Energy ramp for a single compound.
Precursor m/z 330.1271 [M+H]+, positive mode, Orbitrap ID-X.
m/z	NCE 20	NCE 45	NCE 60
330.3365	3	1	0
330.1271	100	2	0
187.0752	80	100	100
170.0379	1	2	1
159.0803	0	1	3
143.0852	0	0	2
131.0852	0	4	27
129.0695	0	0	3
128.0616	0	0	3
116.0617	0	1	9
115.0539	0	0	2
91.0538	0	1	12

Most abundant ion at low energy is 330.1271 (C17H20N3O2S+); at high energy it is 187.0752 (C12H11O2+).
{"formula": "C17H19N3O2S", "smiles": "CCCc1nnc(NC(=O)c2oc3cc(C)c(C)cc3c2C)s1"}
